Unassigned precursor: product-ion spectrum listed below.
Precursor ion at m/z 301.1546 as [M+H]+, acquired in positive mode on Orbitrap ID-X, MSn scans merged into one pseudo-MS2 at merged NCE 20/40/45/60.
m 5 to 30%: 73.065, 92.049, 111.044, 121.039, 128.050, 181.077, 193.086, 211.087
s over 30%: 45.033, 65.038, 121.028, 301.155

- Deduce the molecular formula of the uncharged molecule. C17H20N2O3
- Functional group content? amide, benzene ring, pyridine
- Predicted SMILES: CCOCCOc1ccc(C(=O)NCc2cccnc2)cc1
